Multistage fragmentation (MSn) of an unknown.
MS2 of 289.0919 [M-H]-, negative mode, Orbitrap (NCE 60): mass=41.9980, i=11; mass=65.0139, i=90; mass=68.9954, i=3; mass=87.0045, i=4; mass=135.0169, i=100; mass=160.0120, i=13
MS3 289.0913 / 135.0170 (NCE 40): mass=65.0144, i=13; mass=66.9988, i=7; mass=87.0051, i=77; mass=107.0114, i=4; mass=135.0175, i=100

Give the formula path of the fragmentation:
C11H12F3N4O2-, minus C7H10N2O2 gives C4H2F3N2-
Write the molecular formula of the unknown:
C11H13F3N4O2
Library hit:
1-[3-(trifluoromethyl)-1H-pyrazole-5-carbonyl]piperidine-3-carboxamide
Annotation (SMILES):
NC(=O)C1CCCN(C(=O)c2cc(C(F)(F)F)[nH]n2)C1
